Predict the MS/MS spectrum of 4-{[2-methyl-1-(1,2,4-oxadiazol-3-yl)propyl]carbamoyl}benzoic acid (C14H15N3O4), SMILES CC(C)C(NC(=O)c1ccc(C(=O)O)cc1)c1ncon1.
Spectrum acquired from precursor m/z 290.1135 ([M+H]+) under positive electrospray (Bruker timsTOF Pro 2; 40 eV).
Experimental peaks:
strong (>30%): 121.030 149.024
medium (5-30%): 65.039
weak (<5%): 93.034 103.019
CCS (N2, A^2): 166.0
